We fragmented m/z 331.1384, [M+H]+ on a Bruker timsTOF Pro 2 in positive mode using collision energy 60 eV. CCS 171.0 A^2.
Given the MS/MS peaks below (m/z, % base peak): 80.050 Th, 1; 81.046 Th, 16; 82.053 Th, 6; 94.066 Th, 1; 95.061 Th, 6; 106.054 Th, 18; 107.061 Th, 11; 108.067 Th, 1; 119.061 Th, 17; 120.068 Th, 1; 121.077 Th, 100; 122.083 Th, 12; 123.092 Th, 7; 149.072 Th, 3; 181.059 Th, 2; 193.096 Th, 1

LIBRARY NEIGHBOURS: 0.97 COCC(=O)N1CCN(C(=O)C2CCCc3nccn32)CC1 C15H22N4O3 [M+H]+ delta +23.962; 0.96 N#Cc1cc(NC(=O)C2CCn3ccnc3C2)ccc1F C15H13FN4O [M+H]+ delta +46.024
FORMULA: C14H17F3N4O2
FRAGMENTS: 107.061 C6H7N2+, 95.061 C5H7N2+, 82.053 C4H6N2+
GROUPS: amide; lactam; piperazine; imidazole; trifluoromethyl
NAME: 4-{5H,6H,7H,8H-imidazo[1,2-a]pyridine-5-carbonyl}-1-(2,2,2-trifluoroethyl)piperazin-2-one
SMILES: O=C1CN(C(=O)C2CCCc3nccn32)CCN1CC(F)(F)F
